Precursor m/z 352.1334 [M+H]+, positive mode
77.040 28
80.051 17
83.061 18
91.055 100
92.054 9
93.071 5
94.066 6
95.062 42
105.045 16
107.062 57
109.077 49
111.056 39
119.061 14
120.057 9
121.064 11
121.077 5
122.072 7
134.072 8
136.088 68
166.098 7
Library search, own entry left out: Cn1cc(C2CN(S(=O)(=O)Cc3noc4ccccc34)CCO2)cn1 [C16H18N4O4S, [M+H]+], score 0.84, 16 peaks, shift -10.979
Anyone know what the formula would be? C16H21N3O4S
Annotation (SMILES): COc1ccc(C)cc1S(=O)(=O)N1CCOC(c2cnn(C)c2)C1
MS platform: Bruker timsTOF Pro 2
Collision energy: 60 eV
CCS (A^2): 183.2
